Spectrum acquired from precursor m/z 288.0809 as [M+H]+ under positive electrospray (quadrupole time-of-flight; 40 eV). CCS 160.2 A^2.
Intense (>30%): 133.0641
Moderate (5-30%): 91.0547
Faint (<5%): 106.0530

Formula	C14H13N3O2S
Fragments	91.0547 C7H7+
Smiles	Cc1ccc(S(=O)(=O)Nc2nc3ccccc3[nH]2)cc1
